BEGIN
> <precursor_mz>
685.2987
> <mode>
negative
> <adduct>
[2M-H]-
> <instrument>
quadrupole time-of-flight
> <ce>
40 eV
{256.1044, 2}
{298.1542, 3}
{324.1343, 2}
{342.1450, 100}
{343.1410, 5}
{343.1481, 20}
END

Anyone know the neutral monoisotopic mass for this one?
343.1532
Best-fit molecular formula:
C18H21N3O4
The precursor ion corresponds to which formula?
C36H41N6O8-
Q: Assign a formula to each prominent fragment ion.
342.1450 C18H20N3O4-; 298.1542 C17H20N3O2-
Top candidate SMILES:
COc1ccc(-n2ccc(CNC(=O)C3CCC(C(=O)O)C3)n2)cc1
